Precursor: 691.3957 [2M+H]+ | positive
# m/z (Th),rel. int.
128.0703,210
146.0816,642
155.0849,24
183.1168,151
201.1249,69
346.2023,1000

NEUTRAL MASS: 345.1940
FORMULA: C20H27NO4
SMILES: O=C(O)CC1CN(C(=O)CC2CCC(c3ccccc3)CC2)CCO1
NAME: 2-{4-[2-(4-phenylcyclohexyl)acetyl]morpholin-2-yl}acetic acid
INSTRUMENT: Bruker timsTOF Pro 2
COLLISION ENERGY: 40 eV
CCS: 278.8
